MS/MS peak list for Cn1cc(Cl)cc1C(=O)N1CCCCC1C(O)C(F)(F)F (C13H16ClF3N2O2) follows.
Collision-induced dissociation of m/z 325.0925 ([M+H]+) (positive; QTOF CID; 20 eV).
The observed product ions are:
high [>30%]	142.006 210.074 325.093
mid [5-30%]	116.027 149.058 192.063
low [<5%]	165.053
